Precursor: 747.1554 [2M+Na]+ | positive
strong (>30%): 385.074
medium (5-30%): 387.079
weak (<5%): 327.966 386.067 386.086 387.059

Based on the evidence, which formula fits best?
C19H14N4O2S
Instrument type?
Bruker timsTOF Pro 2
Energy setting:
40 eV
Collision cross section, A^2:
267.6
